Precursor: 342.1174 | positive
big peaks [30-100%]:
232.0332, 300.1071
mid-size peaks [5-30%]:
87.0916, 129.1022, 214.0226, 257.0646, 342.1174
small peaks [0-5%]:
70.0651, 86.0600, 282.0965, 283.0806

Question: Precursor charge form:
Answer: [M+H]+
Question: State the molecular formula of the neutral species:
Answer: C14H14F3N5O2
Question: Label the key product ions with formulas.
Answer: 300.1071 C12H13F3N5O+; 257.0646 C10H8F3N4O+; 214.0226 C8H3F3N3O+; 129.1022 C6H13N2O+; 87.0916 C4H11N2+
Question: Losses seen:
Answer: C2H2O (ketene) to 300.1071
Question: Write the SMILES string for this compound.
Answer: c12cncc(C(=O)N3CCN(C(C)=O)CC3)c1nc(C(F)(F)F)[nH]2
Question: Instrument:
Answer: Orbitrap ID-X
Question: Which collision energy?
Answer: NCE 30%
